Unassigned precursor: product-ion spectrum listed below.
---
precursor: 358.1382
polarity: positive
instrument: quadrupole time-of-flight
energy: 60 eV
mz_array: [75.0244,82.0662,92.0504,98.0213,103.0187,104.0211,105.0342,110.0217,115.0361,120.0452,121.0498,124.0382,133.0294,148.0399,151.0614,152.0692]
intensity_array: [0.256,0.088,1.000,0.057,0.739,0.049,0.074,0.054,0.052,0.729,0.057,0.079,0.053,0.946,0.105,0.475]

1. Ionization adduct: [M+H]+
2. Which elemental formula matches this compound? C16H18F3N3O3
3. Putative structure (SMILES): CC(=O)N1CC(NC(=O)c2cccc(C(N)=O)c2)CCC1C(F)(F)F
